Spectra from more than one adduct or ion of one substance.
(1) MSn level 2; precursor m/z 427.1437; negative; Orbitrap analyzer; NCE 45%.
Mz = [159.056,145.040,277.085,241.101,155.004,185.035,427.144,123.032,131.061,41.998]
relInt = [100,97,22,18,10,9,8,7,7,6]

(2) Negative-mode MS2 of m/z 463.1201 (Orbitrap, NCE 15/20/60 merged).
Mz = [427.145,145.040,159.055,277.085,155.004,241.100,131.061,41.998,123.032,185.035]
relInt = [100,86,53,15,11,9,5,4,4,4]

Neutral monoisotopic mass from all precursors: 428.1510 from 427.1437 as [M-H]-, 428.1507 from 463.1201 as [M+Cl]-.
Q: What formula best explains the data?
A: C21H24N4O4S
Q: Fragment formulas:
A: from the [M-H]- precursor, 241.101 C11H17N2O2S-; 131.061 C8H7N2-; 41.998 CNO-
Q: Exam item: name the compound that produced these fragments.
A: N-{4-[butyl(methyl)sulfamoyl]phenyl}-2-(4-oxoquinazolin-3(4H)-yl)acetamide
Q: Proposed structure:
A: CCCCN(C)S(=O)(=O)c1ccc(NC(=O)Cn2cnc3ccccc3c2=O)cc1
